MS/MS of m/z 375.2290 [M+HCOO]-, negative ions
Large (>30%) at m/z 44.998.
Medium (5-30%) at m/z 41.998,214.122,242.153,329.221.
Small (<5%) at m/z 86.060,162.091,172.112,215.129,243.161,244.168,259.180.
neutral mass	330.2307
candidate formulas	C20H30N2O2 (+0.2 ppm), C13H30N8S (-1.9 ppm), C15H30F4N2O (+4.2 ppm), C18H35O3P (-4.8 ppm), C13H27FN8O (+4.9 ppm); 8 CHNOPSFCl formulas within 5 ppm
formula	C20H30N2O2
precursor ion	C21H31N2O4-
smiles	CC(C)NC(=O)C1(c2ccc(NC(=O)C(C)C)cc2)CCCCC1
instrument	Orbitrap ID-X
collision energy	NCE 60
